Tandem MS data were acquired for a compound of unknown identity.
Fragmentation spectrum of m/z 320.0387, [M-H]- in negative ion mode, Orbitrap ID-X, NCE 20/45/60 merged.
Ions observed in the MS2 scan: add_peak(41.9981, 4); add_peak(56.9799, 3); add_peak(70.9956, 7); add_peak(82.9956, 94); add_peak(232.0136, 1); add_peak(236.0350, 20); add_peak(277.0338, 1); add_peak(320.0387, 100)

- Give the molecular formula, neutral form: C18H11NO3S
- Which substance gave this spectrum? N-(9-oxo-9H-xanthen-3-yl)thiophene-2-carboxamide
- Elucidated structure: O=C(Nc1ccc2c(=O)c3ccccc3oc2c1)c1cccs1
